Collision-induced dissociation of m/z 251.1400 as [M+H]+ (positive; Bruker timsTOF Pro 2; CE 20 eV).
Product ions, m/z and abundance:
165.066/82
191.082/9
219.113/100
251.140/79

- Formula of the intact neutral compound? C13H18N2O3
- Note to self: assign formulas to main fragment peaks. 219.113 C12H15N2O2+; 191.082 C10H11N2O2+; 165.066 C8H9N2O2+
- What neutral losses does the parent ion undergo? CH4O (methanol) to 219.113
- 2D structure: COC(=O)c1ccc(N2CCC(OC)CC2)nc1
